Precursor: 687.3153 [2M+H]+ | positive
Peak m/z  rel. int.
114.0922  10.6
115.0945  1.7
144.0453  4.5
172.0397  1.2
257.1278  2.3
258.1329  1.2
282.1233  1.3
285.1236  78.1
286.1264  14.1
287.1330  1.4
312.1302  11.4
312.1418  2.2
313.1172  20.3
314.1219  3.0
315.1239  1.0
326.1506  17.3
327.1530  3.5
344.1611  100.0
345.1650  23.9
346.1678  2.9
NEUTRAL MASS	343.1532
FORMULA	C18H21N3O4
PRECURSOR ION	C36H43N6O8+
FRAGMENTS	344.1611 C18H22N3O4+, 313.1172 C17H17N2O4+, 285.1236 C16H17N2O3+
SMILES	CNC(=O)C1(COC)CCCN1C(=O)c1cc(=O)c2ccccc2[nH]1
INSTRUMENT	Bruker timsTOF Pro 2
COLLISION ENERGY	stepped 20/40/60 eV
CCS	248.6
